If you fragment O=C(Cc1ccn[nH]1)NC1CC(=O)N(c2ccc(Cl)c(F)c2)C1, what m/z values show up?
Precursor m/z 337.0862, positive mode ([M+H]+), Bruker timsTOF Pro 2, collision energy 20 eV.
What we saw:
above 30% of base peak at m/z 212.028 [C10H8ClFNO+], 126.067 [C5H8N3O+].
5-30% at m/z 109.040 [C5H5N2O+], 337.087 [C15H15ClFN4O2+], 81.045 [C4H5N2+], 229.054 [C10H11ClFN2O+].
